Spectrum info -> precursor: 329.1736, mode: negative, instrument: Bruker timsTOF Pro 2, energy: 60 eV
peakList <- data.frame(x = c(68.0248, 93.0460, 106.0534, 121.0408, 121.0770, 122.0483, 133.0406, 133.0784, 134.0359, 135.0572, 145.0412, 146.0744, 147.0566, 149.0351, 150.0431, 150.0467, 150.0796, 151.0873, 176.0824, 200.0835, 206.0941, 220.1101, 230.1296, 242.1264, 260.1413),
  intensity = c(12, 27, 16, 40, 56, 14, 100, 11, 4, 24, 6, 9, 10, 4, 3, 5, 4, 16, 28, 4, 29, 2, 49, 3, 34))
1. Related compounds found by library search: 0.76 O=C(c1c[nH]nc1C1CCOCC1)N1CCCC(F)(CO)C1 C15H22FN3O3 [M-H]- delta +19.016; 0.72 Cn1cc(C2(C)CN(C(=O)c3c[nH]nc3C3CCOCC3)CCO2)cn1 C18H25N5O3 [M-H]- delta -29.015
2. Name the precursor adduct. [M-H]-
3. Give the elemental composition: C16H22N6O2
4. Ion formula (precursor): C16H21N6O2-
5. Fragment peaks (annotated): 230.1296 C13H16N3O-, 133.0406 C7H5N2O-, 121.0770 C7H9N2-
6. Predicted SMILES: O=C(c1c[nH]nc1C1CCOCC1)N1CCCC(n2ccnn2)C1
